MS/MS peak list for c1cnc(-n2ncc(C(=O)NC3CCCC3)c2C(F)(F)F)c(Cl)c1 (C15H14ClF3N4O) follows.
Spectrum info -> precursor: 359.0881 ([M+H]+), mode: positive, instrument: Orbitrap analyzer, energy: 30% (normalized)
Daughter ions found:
69.0699=5 [C5H9+]
81.0335=2 [C5H5O+]
130.0055=4
231.0072=23 [C10H4ClN4O+]
251.0133=57 [C10H5ClFN4O+]
271.0196=100 [C10H6ClF2N4O+]
291.0259=6 [C10H7ClF3N4O+]
339.0819=6 [C15H14ClF2N4O+]
359.0878=2 [C15H15ClF3N4O+]
